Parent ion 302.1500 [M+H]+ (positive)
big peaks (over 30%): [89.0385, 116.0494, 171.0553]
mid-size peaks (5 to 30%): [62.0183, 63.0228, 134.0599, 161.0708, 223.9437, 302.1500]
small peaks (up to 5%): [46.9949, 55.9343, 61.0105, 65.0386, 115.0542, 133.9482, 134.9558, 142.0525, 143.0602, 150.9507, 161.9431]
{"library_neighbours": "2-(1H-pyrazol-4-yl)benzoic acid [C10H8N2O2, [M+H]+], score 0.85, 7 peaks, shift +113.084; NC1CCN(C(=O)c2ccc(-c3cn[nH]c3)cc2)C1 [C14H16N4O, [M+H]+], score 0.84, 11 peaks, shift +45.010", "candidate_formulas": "C16H19N3O3 (+0.3 ppm), C9H25ClN5O2P (-2.4 ppm), C13H20FN3O4 (-3.5 ppm); 14 CHNOPSFCl formulas within 5 ppm", "formula": "C16H19N3O3", "precursor_ion": "C16H20N3O3+", "fragments": "171.0553 C10H7N2O+; 143.0602 C9H7N2+; 142.0525 C9H6N2+; 134.0599 C8H8NO+; 116.0494 C8H6N+; 89.0385 C7H5+", "smiles": "CC1COC(CO)CN1C(=O)c1ccc(-c2cn[nH]c2)cc1", "instrument": "Orbitrap ID-X, MSn scans merged into one pseudo-MS2", "collision_energy": "NCE 20/30/40/60 merged"}
